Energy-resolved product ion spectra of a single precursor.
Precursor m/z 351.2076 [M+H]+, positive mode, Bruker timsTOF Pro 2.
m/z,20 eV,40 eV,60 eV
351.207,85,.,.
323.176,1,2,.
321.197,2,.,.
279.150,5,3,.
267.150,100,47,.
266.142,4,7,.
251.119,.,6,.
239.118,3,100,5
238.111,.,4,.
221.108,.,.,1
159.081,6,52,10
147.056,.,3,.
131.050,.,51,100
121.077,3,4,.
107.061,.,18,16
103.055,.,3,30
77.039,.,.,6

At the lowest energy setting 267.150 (C17H19N2O+) is the base peak; at the highest, 131.050 (C9H7O+) is.
Question: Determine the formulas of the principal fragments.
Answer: 267.150 C17H19N2O+; 239.118 C15H15N2O+; 159.081 C11H11O+; 131.050 C9H7O+; 107.061 C6H7N2+; 103.055 C8H7+
Question: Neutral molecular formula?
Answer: C22H26N2O2
Question: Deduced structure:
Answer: O=C(Nc1ccc(NC2CCOCC2)cc1)c1ccc(C2CCC2)cc1
